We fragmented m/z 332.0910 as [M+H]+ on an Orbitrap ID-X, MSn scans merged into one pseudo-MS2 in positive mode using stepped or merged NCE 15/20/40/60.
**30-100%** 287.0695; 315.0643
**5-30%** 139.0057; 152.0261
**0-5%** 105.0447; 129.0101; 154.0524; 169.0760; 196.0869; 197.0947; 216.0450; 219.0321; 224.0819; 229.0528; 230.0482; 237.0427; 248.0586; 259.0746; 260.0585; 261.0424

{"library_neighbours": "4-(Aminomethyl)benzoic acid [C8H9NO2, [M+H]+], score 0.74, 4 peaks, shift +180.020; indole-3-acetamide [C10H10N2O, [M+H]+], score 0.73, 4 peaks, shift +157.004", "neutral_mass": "331.0836", "candidate_formulas": "C15H14ClN5O2 (+0.4 ppm), C14H14N5O3P (+0.9 ppm), C9H15F2N3O8 (+3.0 ppm), C9H18FN3O7S (-3.7 ppm); 35 CHNOPSFCl formulas within 5 ppm", "formula": "C15H14ClN5O2", "precursor_ion": "C15H15ClN5O2+", "fragments": "315.0643 C15H12ClN4O2+, 287.0695 C14H12ClN4O+, 259.0746 C13H12ClN4+", "neutral_losses": "H3N (ammonia) to 315.0643; CH3NO (formamide (or NH3 + CO)) to 287.0695", "smiles": "Cc1nn(CC(N)=O)c(=O)c2nn(-c3ccccc3Cl)c(C)c12"}
